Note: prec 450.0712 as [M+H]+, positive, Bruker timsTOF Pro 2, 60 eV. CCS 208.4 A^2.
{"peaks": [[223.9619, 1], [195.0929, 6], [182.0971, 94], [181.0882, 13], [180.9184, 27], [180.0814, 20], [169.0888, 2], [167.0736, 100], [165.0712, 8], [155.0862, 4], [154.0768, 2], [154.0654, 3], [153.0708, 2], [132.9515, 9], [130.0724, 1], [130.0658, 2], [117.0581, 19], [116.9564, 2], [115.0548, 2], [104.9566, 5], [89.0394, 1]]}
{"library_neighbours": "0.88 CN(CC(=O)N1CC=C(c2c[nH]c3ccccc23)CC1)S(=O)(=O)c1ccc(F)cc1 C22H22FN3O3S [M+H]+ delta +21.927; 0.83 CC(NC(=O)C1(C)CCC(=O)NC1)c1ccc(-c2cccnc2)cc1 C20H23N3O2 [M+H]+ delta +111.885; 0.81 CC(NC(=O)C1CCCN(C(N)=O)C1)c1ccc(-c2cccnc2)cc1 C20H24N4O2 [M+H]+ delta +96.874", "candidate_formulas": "C13H26Cl2N5O2PS2 (-0.7 ppm), C20H20ClN3O3S2 (+1.0 ppm), C18H11F4N7OS (-9.5 ppm); 349 CHNOPSFCl formulas within 10 ppm", "formula": "C20H20ClN3O3S2", "fragments": "182.0971 C13H12N+, 180.9184 C4H2ClO2S2+, 180.0814 C13H10N+, 165.0712 C13H9+, 155.0862 C12H11+, 154.0654 C11H8N+, 117.0581 C8H7N+", "name": "5-chloro-N-{2-[4-(1H-indol-3-yl)-1,2,3,6-tetrahydropyridin-1-yl]-2-oxoethyl}-N-methylthiophene-2-sulfonamide", "smiles": "C1=C(c2c[nH]c3ccccc23)CCN(C(=O)CN(C)S(=O)(=O)c2ccc(Cl)s2)C1"}
